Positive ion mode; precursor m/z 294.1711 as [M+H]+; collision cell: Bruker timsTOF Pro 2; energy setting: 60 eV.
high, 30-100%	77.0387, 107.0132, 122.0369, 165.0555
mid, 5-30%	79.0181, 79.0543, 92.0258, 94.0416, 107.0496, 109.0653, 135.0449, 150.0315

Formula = C16H23NO4
Smiles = C1(NC(=O)c2ccc(OC)cc2OC)CCCCC1OC
Name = 2,4-dimethoxy-N-[(1S,2S)-2-methoxycyclohexyl]benzamide
